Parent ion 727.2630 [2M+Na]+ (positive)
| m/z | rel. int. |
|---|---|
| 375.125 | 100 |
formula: C19H20N4OS
instrument: Bruker timsTOF Pro 2
collision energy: 60 eV
ccs: 278.7
